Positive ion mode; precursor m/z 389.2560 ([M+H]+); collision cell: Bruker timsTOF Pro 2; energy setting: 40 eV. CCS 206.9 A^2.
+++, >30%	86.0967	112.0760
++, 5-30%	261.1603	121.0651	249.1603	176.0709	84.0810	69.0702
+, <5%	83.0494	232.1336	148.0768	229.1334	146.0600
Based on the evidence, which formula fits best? C21H32N4O3
Structural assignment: COc1cc(CNC(=O)N2CCC(C)C2)ccc1CNC(=O)N1CCC(C)C1
